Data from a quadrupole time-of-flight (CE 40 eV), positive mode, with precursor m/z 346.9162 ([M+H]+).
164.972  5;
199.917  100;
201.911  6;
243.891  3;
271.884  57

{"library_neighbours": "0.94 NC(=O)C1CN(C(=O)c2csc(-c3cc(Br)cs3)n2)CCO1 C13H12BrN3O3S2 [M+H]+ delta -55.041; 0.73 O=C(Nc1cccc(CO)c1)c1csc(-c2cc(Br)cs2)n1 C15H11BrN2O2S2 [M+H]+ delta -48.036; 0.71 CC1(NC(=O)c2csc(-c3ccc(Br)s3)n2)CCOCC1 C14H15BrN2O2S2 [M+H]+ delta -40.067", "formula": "C10H7BrN2O3S2", "fragments": "271.884 C8H3BrNOS2+; 164.972 C7H3NS2+", "rdbe": "8", "smiles": "NC(=O)COC(=O)c1csc(-c2ccc(Br)s2)n1"}
